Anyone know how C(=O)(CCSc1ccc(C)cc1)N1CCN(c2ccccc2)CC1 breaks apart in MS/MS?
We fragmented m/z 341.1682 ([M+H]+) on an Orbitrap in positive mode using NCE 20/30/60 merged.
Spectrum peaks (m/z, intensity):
[44.979, 9]
[118.065, 4]
[120.081, 39]
[123.026, 36]
[137.042, 36]
[151.058, 21]
[161.107, 4]
[163.123, 100]
[179.053, 22]
[217.134, 11]
[298.126, 5]
[341.168, 54]
